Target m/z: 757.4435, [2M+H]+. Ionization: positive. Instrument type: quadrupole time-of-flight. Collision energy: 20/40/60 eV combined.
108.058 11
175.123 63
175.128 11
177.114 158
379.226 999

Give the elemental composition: C21H26N6O
What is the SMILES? CC(C)c1nnc2ccc(NC(=O)C3CCCCN3Cc3ccncc3)cn12
